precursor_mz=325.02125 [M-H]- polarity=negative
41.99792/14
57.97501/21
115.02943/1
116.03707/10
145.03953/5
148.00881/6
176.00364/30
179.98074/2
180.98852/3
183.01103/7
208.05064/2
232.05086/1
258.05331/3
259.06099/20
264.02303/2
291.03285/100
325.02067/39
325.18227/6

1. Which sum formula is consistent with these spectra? C15H10N4OS2
2. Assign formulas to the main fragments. 180.98852 C7H5N2S2-; 176.00364 C8H4N2OS-; 148.00881 C7H4N2S-; 145.03953 C8H5N2O-; 116.03707 C7H4N2-; 41.99792 CNO-
3. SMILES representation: O=c1nc(SCc2cccc3nsnc23)[nH]c2ccccc12
4. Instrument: Orbitrap ID-X
5. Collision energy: stepped or merged NCE 20/30/60
